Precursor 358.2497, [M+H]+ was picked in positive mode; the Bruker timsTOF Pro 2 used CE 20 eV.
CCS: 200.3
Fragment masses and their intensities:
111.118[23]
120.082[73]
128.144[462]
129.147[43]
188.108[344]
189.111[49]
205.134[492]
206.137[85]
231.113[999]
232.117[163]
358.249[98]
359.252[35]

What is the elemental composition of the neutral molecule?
C21H31N3O2
Substructures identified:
amide; urea; benzene ring
Inferred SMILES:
C1(C)CC(NC(=O)NCCCC(=O)N2Cc3ccccc3C2)CCC1C
